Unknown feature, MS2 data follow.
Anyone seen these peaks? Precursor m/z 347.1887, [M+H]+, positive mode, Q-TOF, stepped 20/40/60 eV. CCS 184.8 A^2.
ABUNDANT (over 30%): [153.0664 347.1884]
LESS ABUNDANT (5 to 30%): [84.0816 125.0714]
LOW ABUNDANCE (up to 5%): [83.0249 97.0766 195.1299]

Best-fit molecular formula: C18H23FN4O2. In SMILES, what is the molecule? Cc1noc(CCCC(=O)N2CCC(Nc3ccc(F)cc3)CC2)n1. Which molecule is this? 1-{4-[(4-fluorophenyl)amino]piperidin-1-yl}-4-(3-methyl-1,2,4-oxadiazol-5-yl)butan-1-one.
